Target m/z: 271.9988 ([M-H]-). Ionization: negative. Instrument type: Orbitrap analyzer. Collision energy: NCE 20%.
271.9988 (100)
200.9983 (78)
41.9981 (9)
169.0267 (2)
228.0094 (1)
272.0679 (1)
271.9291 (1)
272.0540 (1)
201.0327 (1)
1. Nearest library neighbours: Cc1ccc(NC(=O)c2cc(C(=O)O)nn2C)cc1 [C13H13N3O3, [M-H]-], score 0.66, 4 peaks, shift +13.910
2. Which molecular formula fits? C11H6F3NO2S
3. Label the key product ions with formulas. 200.9983 C9H4F3S-; 41.9981 CNO-
4. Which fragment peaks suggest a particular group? 41.9981 = cyanate
5. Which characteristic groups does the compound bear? imide; thioether; benzene ring; trifluoromethyl
6. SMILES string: O=C1NC(=O)C(=Cc2cccc(C(F)(F)F)c2)S1
7. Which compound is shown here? TCS-PIM-1-4a
